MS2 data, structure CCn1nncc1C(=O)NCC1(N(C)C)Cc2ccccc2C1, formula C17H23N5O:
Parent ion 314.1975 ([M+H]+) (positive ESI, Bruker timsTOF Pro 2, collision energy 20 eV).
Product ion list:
129.0705 (I=1000) = C10H9+
314.1982 (I=993) = C17H24N5O+
269.1403 (I=518) = C15H17N4O+
153.0778 (I=127) = C6H9N4O+
217.1341 (I=55) = C13H17N2O+
124.0510 (I=47) = C5H6N3O+
160.1129 (I=46) = C11H14N+
CCS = 180.1
